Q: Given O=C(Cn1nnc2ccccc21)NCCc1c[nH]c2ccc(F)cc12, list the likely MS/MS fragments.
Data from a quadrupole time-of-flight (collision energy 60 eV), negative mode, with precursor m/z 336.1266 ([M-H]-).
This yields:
160.056 [12] [C10H7FN-], 147.050 [11] [C9H6FN-], 134.041 [27] [C8H5FN-], 126.034 [8] [C9H4N-], 118.041 [100] [C6H4N3-], 92.050 [9], 90.035 [33], 77.039 [33]
